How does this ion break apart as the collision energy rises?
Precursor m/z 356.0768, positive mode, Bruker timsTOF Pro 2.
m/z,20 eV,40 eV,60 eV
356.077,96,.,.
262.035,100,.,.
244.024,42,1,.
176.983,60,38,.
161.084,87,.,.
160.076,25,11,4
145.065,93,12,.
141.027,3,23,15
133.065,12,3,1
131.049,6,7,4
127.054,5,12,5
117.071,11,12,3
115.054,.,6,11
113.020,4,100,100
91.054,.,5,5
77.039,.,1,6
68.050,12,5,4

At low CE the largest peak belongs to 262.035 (C10H10F2NO3S+); by high CE, 113.020 (C6H3F2+) is largest.
Q: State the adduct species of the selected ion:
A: [M+H]+
Q: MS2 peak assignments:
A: 262.035 C10H10F2NO3S+; 244.024 C10H8F2NO2S+; 176.983 C6H3F2O2S+; 161.084 C10H11NO+; 160.076 C10H10NO+; 145.065 C10H9O+; 133.065 C9H9O+; 127.054 C10H7+
Q: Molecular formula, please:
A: C16H15F2NO4S
Q: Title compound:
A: rac-(3R,4R)-1-(3,4-difluorobenzenesulfonyl)-4-phenoxypyrrolidin-3-ol
Q: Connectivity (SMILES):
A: O=S(=O)(c1ccc(F)c(F)c1)N1CC(O)C(Oc2ccccc2)C1
